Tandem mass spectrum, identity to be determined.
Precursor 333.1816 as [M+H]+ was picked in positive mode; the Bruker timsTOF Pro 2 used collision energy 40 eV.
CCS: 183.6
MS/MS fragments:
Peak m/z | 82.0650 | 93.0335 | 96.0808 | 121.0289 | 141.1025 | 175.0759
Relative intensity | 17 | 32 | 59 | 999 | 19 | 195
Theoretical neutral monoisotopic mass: 332.1736
What's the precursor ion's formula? C18H25N2O4+
Fragmentation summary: 175.0759 C11H11O2+; 121.0289 C7H5O2+; 96.0808 C6H10N+
Write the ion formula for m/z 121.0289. C7H5O2+
Determine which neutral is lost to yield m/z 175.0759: C7H14N2O2
Which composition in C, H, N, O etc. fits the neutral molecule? C18H24N2O4
Rings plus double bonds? 8
Detected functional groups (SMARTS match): amide, alcohol, benzene ring, piperidine
Which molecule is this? 2-[1-(4-cyclobutoxybenzoyl)-3-hydroxypiperidin-3-yl]acetamide
Proposed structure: C1N(C(=O)c2ccc(OC3CCC3)cc2)CCCC1(O)CC(N)=O
